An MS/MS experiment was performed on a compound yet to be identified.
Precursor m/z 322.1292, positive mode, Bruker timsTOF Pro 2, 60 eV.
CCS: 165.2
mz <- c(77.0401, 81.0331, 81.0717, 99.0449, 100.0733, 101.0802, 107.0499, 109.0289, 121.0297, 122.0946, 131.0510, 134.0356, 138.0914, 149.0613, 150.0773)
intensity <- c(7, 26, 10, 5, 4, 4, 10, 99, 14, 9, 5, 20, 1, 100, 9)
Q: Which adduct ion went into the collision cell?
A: [M+H]+
Q: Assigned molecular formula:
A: C16H19NO6
Q: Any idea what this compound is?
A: 4-(3-methyl-2,3-dihydro-1,4-benzodioxine-2-amido)oxane-4-carboxylic acid
Q: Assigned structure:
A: CC1Oc2ccccc2OC1C(=O)NC1(C(=O)O)CCOCC1
